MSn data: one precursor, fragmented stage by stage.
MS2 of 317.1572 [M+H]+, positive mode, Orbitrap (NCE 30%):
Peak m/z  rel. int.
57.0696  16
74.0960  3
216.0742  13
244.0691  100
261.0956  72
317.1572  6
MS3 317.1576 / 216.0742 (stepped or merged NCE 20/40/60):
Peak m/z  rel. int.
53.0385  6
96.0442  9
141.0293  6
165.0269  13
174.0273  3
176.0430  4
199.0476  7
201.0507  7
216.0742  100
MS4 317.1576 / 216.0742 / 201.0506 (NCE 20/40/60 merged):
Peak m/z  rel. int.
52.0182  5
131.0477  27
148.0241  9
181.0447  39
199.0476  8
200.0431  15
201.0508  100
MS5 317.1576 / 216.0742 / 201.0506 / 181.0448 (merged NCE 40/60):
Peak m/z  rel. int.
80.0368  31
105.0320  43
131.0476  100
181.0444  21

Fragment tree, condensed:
C14H20F3N4O+, minus C5H11NO gives C9H9F3N3+, minus CH3 gives C8H6F3N3+, minus FH gives C8H5F2N3+
Question: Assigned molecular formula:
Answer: C14H19F3N4O
Question: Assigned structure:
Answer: CC(C)(C)NC(=O)C1CCN(c2nccc(C(F)(F)F)n2)C1
